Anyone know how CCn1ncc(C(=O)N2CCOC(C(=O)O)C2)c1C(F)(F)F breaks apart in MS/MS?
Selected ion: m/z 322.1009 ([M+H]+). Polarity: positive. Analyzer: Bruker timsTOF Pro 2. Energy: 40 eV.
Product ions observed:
{302.0952, 4%}
{191.0434, 90%}
{173.0529, 6%}
{169.0415, 7%}
{168.0578, 2%}
{163.0119, 100%}
{148.0512, 6%}
{145.0218, 4%}
{143.0058, 3%}
{120.0200, 3%}
Ion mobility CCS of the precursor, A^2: 163.9
